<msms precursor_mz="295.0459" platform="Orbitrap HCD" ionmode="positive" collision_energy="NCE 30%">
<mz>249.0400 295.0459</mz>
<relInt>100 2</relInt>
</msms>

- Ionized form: [M+H]+
- Which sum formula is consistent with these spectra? C11H10ClF3N2O2
- Resolved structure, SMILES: O=C(O)C1CCCN1c1ncc(C(F)(F)F)cc1Cl
